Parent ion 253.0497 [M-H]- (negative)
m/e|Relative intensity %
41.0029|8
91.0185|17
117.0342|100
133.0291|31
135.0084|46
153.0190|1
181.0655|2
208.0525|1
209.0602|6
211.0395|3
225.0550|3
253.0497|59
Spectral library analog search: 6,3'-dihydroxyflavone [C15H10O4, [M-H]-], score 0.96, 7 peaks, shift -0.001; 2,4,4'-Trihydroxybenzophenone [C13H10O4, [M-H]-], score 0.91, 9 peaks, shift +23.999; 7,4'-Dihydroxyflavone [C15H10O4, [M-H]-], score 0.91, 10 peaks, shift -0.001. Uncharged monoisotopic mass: 254.0579. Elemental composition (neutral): C15H10O4. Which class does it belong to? Flavones. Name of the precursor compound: 4',5-Dihydroxyflavone. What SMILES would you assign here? c1(O)cccc2oc(-c3ccc(O)cc3)cc(=O)c12. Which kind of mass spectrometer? Orbitrap ID-X. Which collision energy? NCE 45%.
